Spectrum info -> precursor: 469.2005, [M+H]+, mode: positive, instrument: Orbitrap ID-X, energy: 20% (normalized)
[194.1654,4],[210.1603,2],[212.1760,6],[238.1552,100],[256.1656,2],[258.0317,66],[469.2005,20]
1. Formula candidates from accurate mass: C25H29ClN4O3 (+0.9 ppm), C20H34F2N2O4S2 (+0.9 ppm), C13H33ClN6O10 (-3.1 ppm), C17H26FN10O3P (+4.5 ppm), C26H29F5S (+4.7 ppm); 128 CHNOPSFCl formulas within 5 ppm
2. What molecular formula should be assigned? C25H29ClN4O3
3. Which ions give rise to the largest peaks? 258.0317 C14H9ClNO2+; 238.1552 C12H20N3O2+; 212.1760 C11H22N3O+; 194.1654 C11H20N3+
4. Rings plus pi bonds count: 13
5. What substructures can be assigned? amide; tertiary amine; benzene ring; piperidine; piperazine; furan; aryl chloride
6. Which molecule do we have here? 1-(1-{4-[(4-CHLOROPHENYL)METHYL]-4H-FURO[3,2-B]PYRROLE-5-CARBONYL}PIPERIDINE-4-CARBONYL)-4-METHYLPIPERAZINE
7. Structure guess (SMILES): C1CC(C(=O)N2CCN(C)CC2)CCN1C(=O)c1cc2occc2n1Cc1ccc(Cl)cc1
